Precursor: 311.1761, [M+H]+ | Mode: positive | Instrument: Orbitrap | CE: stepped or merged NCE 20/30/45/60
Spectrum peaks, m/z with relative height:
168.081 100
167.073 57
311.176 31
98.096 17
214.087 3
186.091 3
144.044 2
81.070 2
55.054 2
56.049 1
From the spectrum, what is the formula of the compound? C19H22N2O2. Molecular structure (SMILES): CC1CCC(O)CN1C(=O)c1nc2ccccc2cc1C1CC1. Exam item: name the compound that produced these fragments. rac-(3R,6R)-1-(3-cyclopropylquinoline-2-carbonyl)-6-methylpiperidin-3-ol.
